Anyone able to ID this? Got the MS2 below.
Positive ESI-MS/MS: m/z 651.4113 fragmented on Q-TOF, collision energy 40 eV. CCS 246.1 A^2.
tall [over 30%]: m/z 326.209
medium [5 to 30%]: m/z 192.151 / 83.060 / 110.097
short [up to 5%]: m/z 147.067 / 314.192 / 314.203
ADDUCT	[2M+H]+
NEUTRAL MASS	325.2015
PRECURSOR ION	C34H47N14+
FRAGMENTS	326.209 C17H24N7+; 192.151 C11H18N3+; 83.060 C4H7N2+
FORMULA	C17H23N7
RDBE	10
GROUPS	tertiary amine; nitrile; piperidine; imidazole
SMILES	CN(CC1CCCN(C)C1c1cncn1C)c1cnc(C#N)cn1
NAME	5-[methyl({[(2R,3S)-1-methyl-2-(1-methyl-1H-imidazol-5-yl)piperidin-3-yl]methyl})amino]pyrazine-2-carbonitrile
